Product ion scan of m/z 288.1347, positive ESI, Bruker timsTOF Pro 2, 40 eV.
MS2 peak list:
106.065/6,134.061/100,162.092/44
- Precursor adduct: [M+H]+
- What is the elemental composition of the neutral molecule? C15H17N3O3
- Which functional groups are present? amide; pyridine
- Structure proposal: Cc1cc(C(=O)NC2CCCOC2c2ccncc2)no1
- What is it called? 5-methyl-N-[(2R,3S)-2-(pyridin-4-yl)oxan-3-yl]-1,2-oxazole-3-carboxamide
